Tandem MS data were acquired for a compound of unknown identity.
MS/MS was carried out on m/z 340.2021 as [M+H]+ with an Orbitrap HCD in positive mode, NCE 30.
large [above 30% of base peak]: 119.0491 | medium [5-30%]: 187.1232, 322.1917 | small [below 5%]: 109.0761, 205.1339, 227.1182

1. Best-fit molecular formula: C20H25N3O2
2. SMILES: Cc1ccc(C(=O)NCCCCCC(=O)Nc2ccccc2N)cc1
